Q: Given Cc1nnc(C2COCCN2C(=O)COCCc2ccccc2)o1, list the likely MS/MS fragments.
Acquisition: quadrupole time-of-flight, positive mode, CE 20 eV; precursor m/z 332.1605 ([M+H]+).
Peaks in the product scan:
85.0401 : 39%, 86.0603 : 7%, 105.0707 : 100%, 144.0661 : 9%, 170.0931 : 3%, 182.0932 : 19%, 189.1029 : 19%, 210.0875 : 3%, 219.1125 : 2%, 247.1083 : 3%, 248.1288 : 6%, 332.1610 : 44%
